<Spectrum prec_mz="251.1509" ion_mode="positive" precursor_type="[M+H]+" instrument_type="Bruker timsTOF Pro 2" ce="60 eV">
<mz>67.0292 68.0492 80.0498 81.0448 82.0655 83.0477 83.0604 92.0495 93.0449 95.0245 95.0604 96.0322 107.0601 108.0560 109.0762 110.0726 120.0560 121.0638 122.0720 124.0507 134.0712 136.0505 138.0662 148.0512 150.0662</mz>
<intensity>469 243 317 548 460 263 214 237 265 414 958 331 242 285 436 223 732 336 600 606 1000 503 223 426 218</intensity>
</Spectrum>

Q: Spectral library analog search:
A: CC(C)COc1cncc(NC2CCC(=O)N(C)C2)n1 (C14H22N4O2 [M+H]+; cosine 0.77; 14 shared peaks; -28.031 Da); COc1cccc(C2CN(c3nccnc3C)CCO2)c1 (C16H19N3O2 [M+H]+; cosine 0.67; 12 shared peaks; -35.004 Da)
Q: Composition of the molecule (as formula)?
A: C12H18N4O2
Q: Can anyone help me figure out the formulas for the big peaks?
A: 134.0712 C7H8N3+; 124.0507 C5H6N3O+; 122.0720 C6H8N3+; 120.0560 C6H6N3+; 95.0604 C5H7N2+
Q: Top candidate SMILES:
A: n1c(NC2CCC(=O)N(C)C2)cncc1OCC
